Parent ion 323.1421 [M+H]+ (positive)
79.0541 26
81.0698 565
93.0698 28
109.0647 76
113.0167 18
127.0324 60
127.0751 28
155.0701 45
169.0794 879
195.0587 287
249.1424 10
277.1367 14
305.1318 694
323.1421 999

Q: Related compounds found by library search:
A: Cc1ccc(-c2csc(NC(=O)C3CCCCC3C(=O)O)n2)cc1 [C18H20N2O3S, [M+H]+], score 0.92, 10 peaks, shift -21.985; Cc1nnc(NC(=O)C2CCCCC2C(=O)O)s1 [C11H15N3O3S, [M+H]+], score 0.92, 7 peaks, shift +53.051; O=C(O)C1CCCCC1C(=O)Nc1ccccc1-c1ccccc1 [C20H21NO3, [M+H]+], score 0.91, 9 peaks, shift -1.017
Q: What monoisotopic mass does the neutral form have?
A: 322.1351
Q: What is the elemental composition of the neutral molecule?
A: C16H22N2O3S
Q: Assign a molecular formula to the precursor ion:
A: C16H23N2O3S+
Q: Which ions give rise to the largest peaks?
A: 305.1318 C16H21N2O2S+; 169.0794 C8H13N2S+; 81.0698 C6H9+
Q: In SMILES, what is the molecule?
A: CC1CCc2nc(NC(=O)C3CCCCC3C(=O)O)sc2C1
Q: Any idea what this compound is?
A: 2-[(6-methyl-4,5,6,7-tetrahydro-1,3-benzothiazol-2-yl)carbamoyl]cyclohexanecarboxylic acid
Q: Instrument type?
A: Orbitrap ID-X
Q: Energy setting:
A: merged NCE 20/30/60
